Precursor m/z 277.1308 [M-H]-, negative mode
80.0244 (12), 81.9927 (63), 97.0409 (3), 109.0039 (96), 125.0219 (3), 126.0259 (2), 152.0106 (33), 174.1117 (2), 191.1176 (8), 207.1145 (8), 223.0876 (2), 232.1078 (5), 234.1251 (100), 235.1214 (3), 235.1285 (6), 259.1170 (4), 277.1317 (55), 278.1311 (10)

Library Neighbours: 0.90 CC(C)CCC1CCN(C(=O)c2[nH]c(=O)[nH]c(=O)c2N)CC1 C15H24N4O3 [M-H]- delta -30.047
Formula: C13H18N4O3
Precursor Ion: C13H17N4O3-
Name: 5-amino-6-(octahydro-1H-isoindole-2-carbonyl)-1,2,3,4-tetrahydropyrimidine-2,4-dione
Smiles: Nc1c(C(=O)N2CC3CCCCC3C2)[nH]c(=O)[nH]c1=O
Instrument: Bruker timsTOF Pro 2
Collision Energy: 40 eV
Ccs: 169.9
